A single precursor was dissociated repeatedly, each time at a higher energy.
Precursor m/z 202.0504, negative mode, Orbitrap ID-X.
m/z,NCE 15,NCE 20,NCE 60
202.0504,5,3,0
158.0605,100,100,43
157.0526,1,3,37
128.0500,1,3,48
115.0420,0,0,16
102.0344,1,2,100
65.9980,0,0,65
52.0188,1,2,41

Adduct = [M-H]-
Formula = C11H9NO3
Smiles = Cn1c(C(=O)O)cc(=O)c2ccccc21
